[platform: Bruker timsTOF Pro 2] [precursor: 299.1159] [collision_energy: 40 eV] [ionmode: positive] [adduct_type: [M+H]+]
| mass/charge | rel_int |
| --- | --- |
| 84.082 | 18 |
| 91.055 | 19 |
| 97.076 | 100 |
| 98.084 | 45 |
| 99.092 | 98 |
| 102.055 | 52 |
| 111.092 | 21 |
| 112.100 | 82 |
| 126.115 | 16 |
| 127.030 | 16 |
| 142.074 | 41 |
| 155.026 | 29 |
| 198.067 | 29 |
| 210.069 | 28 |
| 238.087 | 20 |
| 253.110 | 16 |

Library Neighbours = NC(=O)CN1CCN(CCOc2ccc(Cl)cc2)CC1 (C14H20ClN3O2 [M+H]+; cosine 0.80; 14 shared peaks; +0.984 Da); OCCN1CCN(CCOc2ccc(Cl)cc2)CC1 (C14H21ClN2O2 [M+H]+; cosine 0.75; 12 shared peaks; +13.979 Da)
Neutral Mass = 298.1084
Candidate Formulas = C14H19ClN2O3 (+0.7 ppm), C12H23FO3S2 (+4.6 ppm), C13H16F2N4S (+7.5 ppm); 37 CHNOPSFCl formulas within 10 ppm
Formula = C14H19ClN2O3
Precursor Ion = C14H20ClN2O3+
Name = 2-{4-[2-(4-chlorophenoxy)ethyl]piperazin-1-yl}acetic acid
Smiles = O(CCN1CCN(CC(=O)O)CC1)c1ccc(Cl)cc1
